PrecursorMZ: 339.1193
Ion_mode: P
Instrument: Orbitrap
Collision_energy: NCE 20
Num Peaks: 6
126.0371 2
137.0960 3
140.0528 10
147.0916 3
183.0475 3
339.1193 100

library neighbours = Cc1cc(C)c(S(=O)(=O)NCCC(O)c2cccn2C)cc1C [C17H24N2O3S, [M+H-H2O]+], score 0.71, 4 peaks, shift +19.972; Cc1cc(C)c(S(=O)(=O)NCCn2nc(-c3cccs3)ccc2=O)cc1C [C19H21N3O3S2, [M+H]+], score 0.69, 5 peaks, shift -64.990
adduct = [M+H]+
formula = C16H22N2O2S2
fragments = 140.0528 C7H10NS+
smiles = Cc1nc(C)c(CCNS(=O)(=O)c2cc(C)c(C)cc2C)s1
